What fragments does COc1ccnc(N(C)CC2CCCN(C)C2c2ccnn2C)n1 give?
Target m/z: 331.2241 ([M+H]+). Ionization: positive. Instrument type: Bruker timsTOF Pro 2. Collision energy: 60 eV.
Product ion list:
large [above 30% of base peak]: 83.061 / 109.040 / 110.097 / 152.083 | medium [5-30%]: 93.045 / 95.061 / 96.045 / 137.059
